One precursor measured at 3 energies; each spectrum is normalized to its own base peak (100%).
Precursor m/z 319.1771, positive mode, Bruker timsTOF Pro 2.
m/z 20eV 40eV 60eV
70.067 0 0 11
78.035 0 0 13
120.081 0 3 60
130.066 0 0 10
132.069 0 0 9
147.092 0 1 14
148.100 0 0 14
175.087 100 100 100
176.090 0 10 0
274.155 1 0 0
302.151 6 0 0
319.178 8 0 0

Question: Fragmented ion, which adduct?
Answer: [M+H]+
Question: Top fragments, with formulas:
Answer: 175.087 C10H11N2O+, 148.100 C9H12N2+, 147.092 C9H11N2+, 78.035 C5H4N+, 70.067 C4H8N+
Question: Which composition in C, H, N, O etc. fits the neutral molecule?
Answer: C16H22N4O3
Question: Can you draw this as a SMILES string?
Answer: O=C(c1ccc(N2CCCC2)nc1)N1CC(OC)CC1C(N)=O
